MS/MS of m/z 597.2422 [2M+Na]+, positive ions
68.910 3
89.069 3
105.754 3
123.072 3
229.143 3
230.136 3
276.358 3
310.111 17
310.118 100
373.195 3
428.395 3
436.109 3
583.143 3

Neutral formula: C15H17N3O3. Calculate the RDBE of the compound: 9. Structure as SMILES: O=C(OC)C1CCc2nnc(-c3ccccc3OC)n2C1. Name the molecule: methyl 3-(2-methoxyphenyl)-5H,6H,7H,8H-[1,2,4]triazolo[4,3-a]pyridine-6-carboxylate. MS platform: Bruker timsTOF Pro 2. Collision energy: 20 eV. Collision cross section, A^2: 253.7.
